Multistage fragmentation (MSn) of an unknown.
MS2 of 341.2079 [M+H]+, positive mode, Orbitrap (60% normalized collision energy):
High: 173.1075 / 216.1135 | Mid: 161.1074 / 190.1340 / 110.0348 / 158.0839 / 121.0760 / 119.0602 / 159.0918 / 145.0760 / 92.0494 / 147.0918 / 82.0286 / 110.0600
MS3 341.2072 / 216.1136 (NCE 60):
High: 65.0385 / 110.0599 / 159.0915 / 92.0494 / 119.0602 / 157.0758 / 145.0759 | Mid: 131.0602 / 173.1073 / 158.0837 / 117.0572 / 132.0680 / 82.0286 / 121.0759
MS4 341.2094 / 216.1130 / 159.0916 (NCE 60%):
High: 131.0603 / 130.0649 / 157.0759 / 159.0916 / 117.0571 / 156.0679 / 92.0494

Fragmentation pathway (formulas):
C18H25N6O+, minus C6H11N3 gives C12H14N3O+, minus C2H3NO gives C10H11N2+
{"formula": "C18H24N6O", "smiles": "c12ncccc1N1CCCC1CN(C(=O)Nc1cnn(C(C)C)c1)C2"}
